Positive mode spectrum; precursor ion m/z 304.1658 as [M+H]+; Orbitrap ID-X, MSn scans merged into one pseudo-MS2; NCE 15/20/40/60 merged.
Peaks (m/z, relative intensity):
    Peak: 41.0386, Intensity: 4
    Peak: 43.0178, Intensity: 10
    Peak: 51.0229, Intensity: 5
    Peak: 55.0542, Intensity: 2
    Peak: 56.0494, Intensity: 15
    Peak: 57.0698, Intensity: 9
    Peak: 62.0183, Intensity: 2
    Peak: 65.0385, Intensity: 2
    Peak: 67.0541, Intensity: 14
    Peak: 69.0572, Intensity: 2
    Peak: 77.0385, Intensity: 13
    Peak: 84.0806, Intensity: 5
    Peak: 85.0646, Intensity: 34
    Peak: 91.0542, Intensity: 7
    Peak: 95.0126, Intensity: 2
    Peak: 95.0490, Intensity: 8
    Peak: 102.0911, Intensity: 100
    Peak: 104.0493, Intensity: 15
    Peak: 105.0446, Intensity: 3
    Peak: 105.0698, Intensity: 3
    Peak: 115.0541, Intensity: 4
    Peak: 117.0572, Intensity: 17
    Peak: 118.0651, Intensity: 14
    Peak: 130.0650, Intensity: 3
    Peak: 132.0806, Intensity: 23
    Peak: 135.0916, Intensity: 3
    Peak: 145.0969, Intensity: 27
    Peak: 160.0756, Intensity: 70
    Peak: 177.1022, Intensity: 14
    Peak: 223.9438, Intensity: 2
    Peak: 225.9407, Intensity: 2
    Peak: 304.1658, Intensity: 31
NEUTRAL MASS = 303.1583
FORMULA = C16H21N3O3
PRECURSOR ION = C16H22N3O3+
DIAGNOSTIC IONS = 77.0385 = phenyl
RDBE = 8
SMILES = O=C(NCC1CCCO1)NC1CC(=O)N(c2ccccc2)C1
